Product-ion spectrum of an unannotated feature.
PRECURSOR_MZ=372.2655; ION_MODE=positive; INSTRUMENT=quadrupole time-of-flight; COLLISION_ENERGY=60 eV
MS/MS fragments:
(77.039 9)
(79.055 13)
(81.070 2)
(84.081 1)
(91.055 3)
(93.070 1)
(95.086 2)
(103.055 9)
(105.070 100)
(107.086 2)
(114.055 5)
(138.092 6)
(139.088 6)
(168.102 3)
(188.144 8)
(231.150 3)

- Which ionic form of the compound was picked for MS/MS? [M+H]+
- Which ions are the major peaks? 188.144 C13H18N+; 139.088 C7H11N2O+; 138.092 C8H12NO+; 105.070 C8H9+; 103.055 C8H7+; 91.055 C7H7+; 79.055 C6H7+; 77.039 C6H5+
- Fragment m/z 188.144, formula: C13H18N+
- Best-fit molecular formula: C22H33N3O2
- Total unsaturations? 8
- Annotated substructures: tertiary amine; urea; benzene ring; piperidine; pyrrolidine
- Structure, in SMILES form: O=C(NC1CCN(CCc2ccccc2)CC1)N1CCC2(CCCOC2)C1
